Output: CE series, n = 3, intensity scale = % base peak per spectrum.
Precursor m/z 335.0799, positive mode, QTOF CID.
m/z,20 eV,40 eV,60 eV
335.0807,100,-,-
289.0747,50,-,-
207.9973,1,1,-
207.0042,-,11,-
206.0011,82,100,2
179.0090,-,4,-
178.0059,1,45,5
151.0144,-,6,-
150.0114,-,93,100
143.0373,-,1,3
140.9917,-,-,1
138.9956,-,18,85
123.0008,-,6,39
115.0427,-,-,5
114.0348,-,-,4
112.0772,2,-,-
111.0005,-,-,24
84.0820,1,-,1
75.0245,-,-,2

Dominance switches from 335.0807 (C16H16ClN2O4+) to 150.0114 (C8H5ClN+) across the collision energy range.
Precursor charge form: [M+H]+. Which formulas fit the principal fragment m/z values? 289.0747 C15H14ClN2O2+, 206.0011 C10H5ClNO2+, 178.0059 C9H5ClNO+, 150.0114 C8H5ClN+, 111.0005 C6H4Cl+. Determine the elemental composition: C16H15ClN2O4. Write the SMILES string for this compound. o1cnc(C(=O)N2CCC(C)(C(=O)O)C2)c1-c1ccccc1Cl. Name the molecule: 1-[5-(2-chlorophenyl)-1,3-oxazole-4-carbonyl]-3-methylpyrrolidine-3-carboxylic acid.
